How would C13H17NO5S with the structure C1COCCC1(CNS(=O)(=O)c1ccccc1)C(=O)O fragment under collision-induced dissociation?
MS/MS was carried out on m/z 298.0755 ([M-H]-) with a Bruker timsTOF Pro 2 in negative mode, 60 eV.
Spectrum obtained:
77.9645 (3, NO2S-), 78.9726 (31, HNO2S-), 79.9805 (15, H2NO2S-), 92.0499 (100, C6H6N-), 93.0335 (4, C6H5O-), 156.0122 (43, C6H6NO2S-)
